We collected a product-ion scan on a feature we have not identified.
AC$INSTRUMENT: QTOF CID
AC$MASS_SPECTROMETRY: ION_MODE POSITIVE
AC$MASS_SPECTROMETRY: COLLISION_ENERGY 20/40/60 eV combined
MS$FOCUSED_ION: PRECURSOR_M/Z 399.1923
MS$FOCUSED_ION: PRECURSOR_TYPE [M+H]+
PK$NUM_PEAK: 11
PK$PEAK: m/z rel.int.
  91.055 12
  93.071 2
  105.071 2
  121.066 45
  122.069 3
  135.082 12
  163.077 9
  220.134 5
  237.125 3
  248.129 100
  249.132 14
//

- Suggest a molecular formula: C22H26N2O5
- Deduced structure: CCN(CC(=O)Nc1ccc2c(c1)OCCO2)C(=O)CCc1ccccc1OC
